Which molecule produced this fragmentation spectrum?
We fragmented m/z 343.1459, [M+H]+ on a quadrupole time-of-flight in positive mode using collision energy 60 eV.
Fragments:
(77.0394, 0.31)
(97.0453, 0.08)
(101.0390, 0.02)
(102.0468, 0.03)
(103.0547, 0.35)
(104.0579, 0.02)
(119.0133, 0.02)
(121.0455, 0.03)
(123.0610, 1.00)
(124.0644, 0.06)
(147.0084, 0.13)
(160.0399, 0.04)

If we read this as [M+H]+, the neutral should be 343.1459 - 1.0073 = 342.1386 Da.
Accurate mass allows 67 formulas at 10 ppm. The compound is C19H19FN2O3 (+1.9 ppm, 11 rings plus double bonds).
Breaking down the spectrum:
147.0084 C8H3O3+, loss of C11H17FN2
123.0610 C8H8F+, loss of C11H12N2O3
121.0455 C8H6F+, loss of C11H14N2O3
103.0547 C8H7+, loss of C11H13FN2O3
102.0468 C8H6+, loss of C11H14FN2O3
97.0453 C6H6F+, loss of C13H14N2O3
Which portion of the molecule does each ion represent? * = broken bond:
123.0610 *Cc1cc(C)ccc1F
121.0455 *Cc1cc(C)ccc1F
103.0547 *Cc1cc(C)ccc1*
102.0468 *Cc1cc(C)ccc1*
Compound: Cc1ccc(F)c(CN(C)C(=O)c2ccc3c(c2)C(=O)NCCO3)c1; Formula: C19H19FN2O3
